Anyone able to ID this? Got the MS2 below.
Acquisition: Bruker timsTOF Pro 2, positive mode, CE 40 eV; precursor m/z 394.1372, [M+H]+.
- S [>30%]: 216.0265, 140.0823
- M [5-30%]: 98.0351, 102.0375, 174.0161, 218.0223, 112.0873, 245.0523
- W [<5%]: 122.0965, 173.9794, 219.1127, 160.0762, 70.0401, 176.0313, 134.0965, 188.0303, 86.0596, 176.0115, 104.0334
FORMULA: C17H23N5O2S2
SMILES: Cc1cccc(NC(=O)CNC(=O)CSc2nnc(NC(C)C)s2)c1C
